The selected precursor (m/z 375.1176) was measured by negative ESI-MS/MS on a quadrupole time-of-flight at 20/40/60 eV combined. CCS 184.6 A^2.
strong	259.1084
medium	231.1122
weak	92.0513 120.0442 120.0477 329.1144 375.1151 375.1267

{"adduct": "[M+HCOO]-", "neutral_mass": "330.1191", "candidate_formulas": "C15H17F3N2O3 (+0.8 ppm), C13H22N4O2S2 (+3.0 ppm), C14H22ClF3O3 (-4.7 ppm), C10H18N8O3S (-8.7 ppm); 65 CHNOPSFCl formulas within 10 ppm", "formula": "C15H17F3N2O3", "fragments": "259.1084 C14H15N2O3-", "smiles": "OC(C1CCCCN1C(=O)c1ccc(C(N)=O)cc1)C(F)(F)F", "name": "4-[2-(2,2,2-trifluoro-1-hydroxyethyl)piperidine-1-carbonyl]benzamide"}
